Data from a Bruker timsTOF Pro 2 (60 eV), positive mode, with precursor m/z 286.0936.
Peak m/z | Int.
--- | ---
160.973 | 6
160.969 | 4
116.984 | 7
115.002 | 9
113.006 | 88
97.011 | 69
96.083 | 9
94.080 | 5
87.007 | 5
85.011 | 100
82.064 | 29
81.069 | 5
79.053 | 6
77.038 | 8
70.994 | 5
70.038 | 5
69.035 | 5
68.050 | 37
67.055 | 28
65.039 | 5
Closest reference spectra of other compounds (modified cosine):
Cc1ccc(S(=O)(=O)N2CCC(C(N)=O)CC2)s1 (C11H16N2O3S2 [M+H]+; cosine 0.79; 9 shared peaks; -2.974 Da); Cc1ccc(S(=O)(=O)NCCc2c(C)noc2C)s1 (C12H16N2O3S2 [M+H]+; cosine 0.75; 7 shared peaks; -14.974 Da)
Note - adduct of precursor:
[M+H-H2O]+
Neutral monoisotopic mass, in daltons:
303.0963
Molecular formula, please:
C13H21NO3S2
Exercise: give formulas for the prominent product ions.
97.011 C5H5S+; 85.011 C4H5S+; 68.050 C4H6N+
Which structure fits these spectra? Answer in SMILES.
S(=O)(=O)(NCC1(CO)CCCCC1)c1ccc(C)s1
Chemical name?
N-{[1-(hydroxymethyl)cyclohexyl]methyl}-5-methylthiophene-2-sulfonamide
